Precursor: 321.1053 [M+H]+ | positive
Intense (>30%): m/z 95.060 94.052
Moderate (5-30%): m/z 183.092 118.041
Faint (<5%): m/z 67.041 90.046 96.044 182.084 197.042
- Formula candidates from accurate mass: C19H16N2OS (-1.0 ppm), C10H16N4O8 (+3.8 ppm), C12H13FN8S (+3.8 ppm); 33 CHNOPSFCl formulas within 5 ppm
- Anyone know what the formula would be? C19H16N2OS
- Fragment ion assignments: 183.092 C12H11N2+, 118.041 C8H6O+, 95.060 C5H7N2+, 94.052 C5H6N2+
- How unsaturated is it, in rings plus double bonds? 13
- Substructure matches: amide, thioether, benzene ring, pyridine
- Compound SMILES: O=C(Nc1ccncc1)C(Sc1ccccc1)c1ccccc1
- Instrument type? Orbitrap ID-X
- Energy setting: 60% (normalized)
